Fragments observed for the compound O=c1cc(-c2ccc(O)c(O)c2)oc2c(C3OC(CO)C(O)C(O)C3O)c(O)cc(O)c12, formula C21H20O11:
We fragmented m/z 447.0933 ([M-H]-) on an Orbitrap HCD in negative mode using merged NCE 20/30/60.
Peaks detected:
tall [above 30% of base peak]: [327.0491 [C17H11O7-] 357.0594 [C18H13O8-] 447.0911 [C21H19O11-]]
medium [5-30%]: [133.0296 [C8H5O2-] 284.0314 [C15H8O6-] 297.0390 [C16H9O6-] 298.0469 [C16H10O6-] 299.0547 [C16H11O6-]]
